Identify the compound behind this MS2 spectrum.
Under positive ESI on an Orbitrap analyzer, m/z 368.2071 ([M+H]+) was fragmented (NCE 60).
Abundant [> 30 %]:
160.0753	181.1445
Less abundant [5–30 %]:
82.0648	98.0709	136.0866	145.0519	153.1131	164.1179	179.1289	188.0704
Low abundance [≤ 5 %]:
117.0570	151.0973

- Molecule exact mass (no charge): 367.2008
- Give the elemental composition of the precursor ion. C20H26N5O2+
- Product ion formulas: 181.1445 C9H17N4+, 160.0753 C10H10NO+, 82.0648 C5H8N+
- What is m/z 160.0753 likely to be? C10H10NO+
- Single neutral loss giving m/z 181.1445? C11H9NO2
- Formula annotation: C20H25N5O2
- Equivalents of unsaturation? 11
- Functional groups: amide; methoxy; benzene ring; indole; piperidine
- Can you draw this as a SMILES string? CCn1cnnc1C1CCN(C(=O)Cc2c[nH]c3ccc(OC)cc23)CC1
